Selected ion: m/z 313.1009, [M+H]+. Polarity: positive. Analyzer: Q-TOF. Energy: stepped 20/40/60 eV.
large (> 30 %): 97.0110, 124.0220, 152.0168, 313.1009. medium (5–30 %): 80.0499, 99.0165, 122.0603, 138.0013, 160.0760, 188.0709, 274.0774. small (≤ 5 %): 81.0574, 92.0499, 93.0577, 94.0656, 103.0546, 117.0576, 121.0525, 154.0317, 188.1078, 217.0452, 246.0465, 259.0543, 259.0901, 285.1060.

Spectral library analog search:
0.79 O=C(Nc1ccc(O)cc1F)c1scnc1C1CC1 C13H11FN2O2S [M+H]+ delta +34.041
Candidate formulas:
C17H16N2O2S (+1.2 ppm), C11H19Cl2FN4O (+5.2 ppm), C10H16F3N4O2P (-8.6 ppm); 57 CHNOPSFCl formulas within 10 ppm
Which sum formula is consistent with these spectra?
C17H16N2O2S
Precursor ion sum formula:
C17H17N2O2S+
Write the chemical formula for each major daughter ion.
274.0774 C14H14N2O2S+; 152.0168 C7H6NOS+; 124.0220 C6H6NS+
Can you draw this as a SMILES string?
C#CCOc1ccc(N(C)C(=O)c2scnc2C2CC2)cc1
